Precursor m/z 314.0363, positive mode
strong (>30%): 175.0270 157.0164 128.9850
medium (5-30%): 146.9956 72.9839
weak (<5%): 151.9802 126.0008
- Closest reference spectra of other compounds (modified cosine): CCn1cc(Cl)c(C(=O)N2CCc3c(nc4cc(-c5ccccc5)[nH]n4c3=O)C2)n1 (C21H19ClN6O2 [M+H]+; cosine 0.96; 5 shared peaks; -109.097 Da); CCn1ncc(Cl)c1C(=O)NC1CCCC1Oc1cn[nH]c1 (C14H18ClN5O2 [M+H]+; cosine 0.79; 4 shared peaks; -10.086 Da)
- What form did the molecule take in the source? [M+H]+
- Provide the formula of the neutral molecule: C12H12ClN3O3S
- Write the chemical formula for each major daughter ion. 157.0164 C6H6ClN2O+; 151.9802 C6H2NO2S+; 128.9850 C4H2ClN2O+
- Equivalents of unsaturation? 8
- Structure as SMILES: CCn1cc(Cl)c(C(=O)Nc2ccsc2C(=O)OC)n1
- Name: methyl 3-{[(4-chloro-1-ethyl-1H-pyrazol-3-yl)carbonyl]amino}-2-thiophenecarboxylate
- Which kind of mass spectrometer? Orbitrap ID-X
- Which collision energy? NCE 60
